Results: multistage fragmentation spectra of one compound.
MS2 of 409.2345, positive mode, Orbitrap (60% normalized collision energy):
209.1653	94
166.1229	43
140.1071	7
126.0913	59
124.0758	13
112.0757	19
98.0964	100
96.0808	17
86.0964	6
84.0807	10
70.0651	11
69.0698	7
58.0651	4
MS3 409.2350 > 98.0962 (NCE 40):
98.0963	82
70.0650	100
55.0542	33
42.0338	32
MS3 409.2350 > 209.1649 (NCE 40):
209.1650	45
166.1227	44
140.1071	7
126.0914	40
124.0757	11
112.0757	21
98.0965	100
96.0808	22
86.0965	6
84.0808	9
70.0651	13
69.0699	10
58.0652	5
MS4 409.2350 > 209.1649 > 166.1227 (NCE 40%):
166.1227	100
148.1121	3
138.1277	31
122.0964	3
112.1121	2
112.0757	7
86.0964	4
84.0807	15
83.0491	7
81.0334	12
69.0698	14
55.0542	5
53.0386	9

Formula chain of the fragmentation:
C22H29N6O2+ -(C16H17N5O2)-> C6H12N+
C22H29N6O2+ -(C10H8N4O)-> C12H21N2O+ -(C2H5N)-> C10H16NO+
adduct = [M+H]+
formula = C22H28N6O2
smiles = Cn1c(=O)c2ccccc2n2c(CN3CCC(C(=O)N4CCCCC4)CC3)nnc12
